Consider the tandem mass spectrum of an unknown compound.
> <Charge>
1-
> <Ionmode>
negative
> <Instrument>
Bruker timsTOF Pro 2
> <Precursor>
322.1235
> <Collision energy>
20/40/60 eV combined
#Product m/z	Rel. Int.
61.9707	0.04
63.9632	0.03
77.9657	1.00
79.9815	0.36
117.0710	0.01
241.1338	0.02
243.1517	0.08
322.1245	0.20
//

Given [M-H]-, one obtains M = 322.1235 + 1.0073 = 323.1308 Da.
Elemental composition C15H21N3O3S (+1.3 ppm, RDBE 7), picked from 42 formulas within 10 ppm.
Product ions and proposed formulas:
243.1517 C15H19N2O-, loss of HNO2S
79.9815 H2NO2S-, loss of C15H18N2O
77.9657 NO2S-, loss of C15H20N2O
61.9707 NOS-, loss of C15H20N2O2
Substructures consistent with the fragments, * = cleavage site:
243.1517 *N1CCCC1C(=O)NCC1(c2ccccc2)CC1
79.9815 *S(N)(=O)=O
77.9657 *S(N)(=O)=O
Record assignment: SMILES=NS(=O)(=O)N1CCCC1C(=O)NCC1(c2ccccc2)CC1; formula=C15H21N3O3S
